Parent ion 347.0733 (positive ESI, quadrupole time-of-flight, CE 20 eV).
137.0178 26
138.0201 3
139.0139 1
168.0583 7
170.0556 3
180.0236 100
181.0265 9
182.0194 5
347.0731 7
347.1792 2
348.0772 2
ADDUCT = [M+H]+
NEUTRAL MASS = 346.0655
FORMULA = C16H15ClN4OS
RDBE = 11
NAME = 7-chloro-N-({imidazo[2,1-b][1,3]thiazol-6-yl}methyl)-1,2,3,4-tetrahydroisoquinoline-2-carboxamide
SMILES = N(Cc1cn2ccsc2n1)C(=O)N1CCc2ccc(Cl)cc2C1
